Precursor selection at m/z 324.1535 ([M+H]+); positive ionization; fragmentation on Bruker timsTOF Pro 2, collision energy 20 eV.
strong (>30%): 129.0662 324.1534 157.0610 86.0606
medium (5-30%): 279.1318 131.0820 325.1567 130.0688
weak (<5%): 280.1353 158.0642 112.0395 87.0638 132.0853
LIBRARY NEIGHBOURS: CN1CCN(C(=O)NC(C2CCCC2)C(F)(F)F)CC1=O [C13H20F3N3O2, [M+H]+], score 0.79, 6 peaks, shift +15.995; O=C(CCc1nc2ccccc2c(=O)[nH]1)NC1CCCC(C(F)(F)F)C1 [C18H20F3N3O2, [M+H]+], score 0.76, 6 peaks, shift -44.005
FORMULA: C13H20F3N3O3
FRAGMENTS: 279.1318 C12H18F3N2O2+; 157.0610 C6H9N2O3+; 131.0820 C5H11N2O2+; 129.0662 C5H9N2O2+; 86.0606 C4H8NO+
GROUPS: amide; urea; morpholine; trifluoromethyl
SMILES: O=C(NC(C1CCCC1)C(F)(F)F)N1CCOC(C(N)=O)C1
